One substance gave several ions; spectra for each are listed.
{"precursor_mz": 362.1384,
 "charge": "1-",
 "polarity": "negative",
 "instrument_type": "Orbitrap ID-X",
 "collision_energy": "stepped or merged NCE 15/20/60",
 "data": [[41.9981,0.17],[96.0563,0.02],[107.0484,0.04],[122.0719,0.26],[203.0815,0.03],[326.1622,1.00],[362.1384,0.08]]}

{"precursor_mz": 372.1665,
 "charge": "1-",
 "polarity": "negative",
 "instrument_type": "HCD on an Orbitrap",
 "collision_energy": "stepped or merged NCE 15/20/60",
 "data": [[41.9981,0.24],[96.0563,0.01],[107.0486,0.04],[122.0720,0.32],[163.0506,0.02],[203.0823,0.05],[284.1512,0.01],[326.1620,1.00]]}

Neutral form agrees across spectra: 327.1690 from 362.1384 as [M+Cl]-; 327.1683 from 372.1665 as [M+HCOO]-.
FORMULA	C17H21N5O2
FRAGMENTS	from the [M+HCOO]- precursor, 326.1620 C17H20N5O2-; 203.0823 C11H11N2O2-; 122.0720 C6H8N3-; 107.0486 C5H5N3-; 41.9981 CNO-
SMILES	c1cc(C(=O)NC(C)c2n[nH]c(CC)n2)cc2c1N(C(C)=O)CC2
NAME	1-acetyl-N-[1-(5-ethyl-1H-1,2,4-triazol-3-yl)ethyl]-2,3-dihydro-1H-indole-5-carboxamide
